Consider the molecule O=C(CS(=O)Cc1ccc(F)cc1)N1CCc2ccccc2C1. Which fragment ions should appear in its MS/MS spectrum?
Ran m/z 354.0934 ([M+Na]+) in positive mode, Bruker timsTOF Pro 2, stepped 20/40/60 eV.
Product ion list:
m/z (Th),Abund
245.049,100
354.094,34
247.047,7
154.063,5
197.081,4
